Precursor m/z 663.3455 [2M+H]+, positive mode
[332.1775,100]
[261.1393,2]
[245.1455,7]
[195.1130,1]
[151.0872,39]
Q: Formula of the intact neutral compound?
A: C18H22FN3O2
Q: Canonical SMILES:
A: CC(C)Cn1cc(C(=O)N2CCOC(c3cccc(F)c3)C2)cn1
Q: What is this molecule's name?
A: 2-(3-fluorophenyl)-4-[1-(2-methylpropyl)-1H-pyrazole-4-carbonyl]morpholine
Q: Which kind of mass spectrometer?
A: Bruker timsTOF Pro 2
Q: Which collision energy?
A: 40 eV
Q: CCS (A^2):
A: 264.3
